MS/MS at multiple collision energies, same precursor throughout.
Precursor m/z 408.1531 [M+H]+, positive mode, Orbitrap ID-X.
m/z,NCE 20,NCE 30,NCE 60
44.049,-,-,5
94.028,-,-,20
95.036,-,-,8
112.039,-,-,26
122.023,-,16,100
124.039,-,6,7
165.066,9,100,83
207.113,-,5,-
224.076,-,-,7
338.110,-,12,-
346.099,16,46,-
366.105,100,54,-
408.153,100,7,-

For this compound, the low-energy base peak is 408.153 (C20H21F3N3O3+) and the high-energy base peak is 122.023 (C6H4NO2+).
FORMULA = C20H20F3N3O3
SMILES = CC(C)Oc1cncc(C(=O)N2CCNC(=O)C2c2ccc(C(F)(F)F)cc2)c1
